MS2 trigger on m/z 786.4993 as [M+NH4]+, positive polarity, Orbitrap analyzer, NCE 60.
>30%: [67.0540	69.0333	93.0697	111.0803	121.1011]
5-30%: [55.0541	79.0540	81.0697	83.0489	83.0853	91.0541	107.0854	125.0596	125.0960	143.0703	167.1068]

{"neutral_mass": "768.4660", "precursor_ion": "C41H72NO13+", "fragments": "125.0960 C8H13O+; 125.0596 C7H9O2+; 121.1011 C9H13+; 111.0803 C7H11O+; 93.0697 C7H9+; 83.0853 C6H11+; 69.0333 C4H5O+; 67.0540 C5H7+", "formula": "C41H68O13", "rdbe": "8", "class": "Organic acids and derivatives > Carboxylic acids and derivatives > Tetracarboxylic acids and derivatives", "groups": "carboxylic acid; ester; alcohol", "smiles": "CCC(O)CC1CCC(C(C)C(=O)OC(C)CC2CCC(C(C)C(=O)OC(C)CC3CCC(C(C)C(=O)OC(C)CC4CCC(C(C)C(=O)O)O4)O3)O2)O1"}
